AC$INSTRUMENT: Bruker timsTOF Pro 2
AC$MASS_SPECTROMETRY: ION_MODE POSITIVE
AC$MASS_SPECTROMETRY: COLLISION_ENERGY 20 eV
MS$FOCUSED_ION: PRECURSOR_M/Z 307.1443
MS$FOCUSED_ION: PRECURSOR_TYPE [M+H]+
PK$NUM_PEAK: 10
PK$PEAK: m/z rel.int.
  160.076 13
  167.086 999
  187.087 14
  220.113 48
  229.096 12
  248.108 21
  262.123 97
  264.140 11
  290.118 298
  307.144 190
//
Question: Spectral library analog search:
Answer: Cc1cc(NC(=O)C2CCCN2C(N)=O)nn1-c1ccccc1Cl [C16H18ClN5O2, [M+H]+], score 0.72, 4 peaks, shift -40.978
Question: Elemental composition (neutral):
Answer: C19H18N2O2
Question: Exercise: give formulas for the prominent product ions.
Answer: 290.118 C19H16NO2+, 167.086 C13H11+
Question: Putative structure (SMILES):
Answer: Cc1oncc1NC(=O)CC(c1ccccc1)c1ccccc1
